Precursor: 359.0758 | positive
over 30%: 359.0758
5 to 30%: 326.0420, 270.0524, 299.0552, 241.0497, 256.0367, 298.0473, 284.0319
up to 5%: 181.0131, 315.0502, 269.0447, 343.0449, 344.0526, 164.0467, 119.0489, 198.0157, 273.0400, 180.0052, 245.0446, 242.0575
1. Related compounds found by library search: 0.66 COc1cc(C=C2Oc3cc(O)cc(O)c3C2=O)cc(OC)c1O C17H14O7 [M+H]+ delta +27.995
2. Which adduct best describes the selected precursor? [M+H]+
3. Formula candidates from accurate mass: C13H21Cl2FN2O2S (+0.1 ppm), C18H14O8 (-1.0 ppm), C14H25Cl2O2PS (-1.3 ppm), C14H11ClN8O2 (-2.3 ppm), C13H14F4O7 (+2.7 ppm); 72 CHNOPSFCl formulas within 5 ppm
4. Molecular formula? C18H14O8
5. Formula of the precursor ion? C18H15O8+
6. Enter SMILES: COc1cc(-c2coc3cc4c(c(O)c3c2=O)OCO4)cc(O)c1OC
7. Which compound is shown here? Dichotomitin
8. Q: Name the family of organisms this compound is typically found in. Iridaceae
9. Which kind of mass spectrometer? Orbitrap ID-X
10. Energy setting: merged NCE 20/45/60
